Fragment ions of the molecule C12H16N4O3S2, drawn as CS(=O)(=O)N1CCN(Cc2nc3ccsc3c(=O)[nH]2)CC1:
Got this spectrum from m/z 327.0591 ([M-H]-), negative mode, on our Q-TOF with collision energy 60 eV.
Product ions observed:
Dominant (> 30 %): [164.0052 [C7H4N2OS-]]
Intermediate (5–30 %): [78.9731 [HNO2S-]; 93.9966 [CH4NO2S-]; 190.0078 [C8H4N3OS-]]
Minor (≤ 5 %): [192.0232 [C8H6N3OS-]; 165.0164; 121.9942 [C5H2N2S-]; 249.0802 [C11H13N4OS-]]
CCS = 168.0
